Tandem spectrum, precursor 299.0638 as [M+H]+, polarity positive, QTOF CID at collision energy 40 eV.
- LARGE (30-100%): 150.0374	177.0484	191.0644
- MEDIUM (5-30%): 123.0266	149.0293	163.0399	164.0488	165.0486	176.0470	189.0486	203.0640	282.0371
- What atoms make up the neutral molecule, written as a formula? C11H14N4O2S2
- Propose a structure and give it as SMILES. Cc1cccc2sc(N3CC(NS(N)(=O)=O)C3)nc12
